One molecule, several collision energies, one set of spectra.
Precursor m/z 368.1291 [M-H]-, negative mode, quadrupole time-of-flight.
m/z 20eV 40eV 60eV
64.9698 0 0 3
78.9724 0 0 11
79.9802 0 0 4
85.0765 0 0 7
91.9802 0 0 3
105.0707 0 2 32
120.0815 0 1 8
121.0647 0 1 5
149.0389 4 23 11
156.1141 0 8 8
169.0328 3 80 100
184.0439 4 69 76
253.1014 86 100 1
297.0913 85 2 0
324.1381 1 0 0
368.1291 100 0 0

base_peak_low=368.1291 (C16H22N3O5S-); base_peak_high=169.0328 (C8H9O2S-)
1. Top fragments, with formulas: 297.0913 C13H17N2O4S-, 253.1014 C12H17N2O2S-, 184.0439 C8H10NO2S-, 169.0328 C8H9O2S-, 149.0389 C4H9N2O2S-, 105.0707 C8H9-, 78.9724 HNO2S-
2. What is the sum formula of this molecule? C16H23N3O5S
3. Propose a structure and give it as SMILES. CCNC(=O)N1CCN(S(=O)(=O)c2cc(C(=O)O)cc(C)c2C)CC1
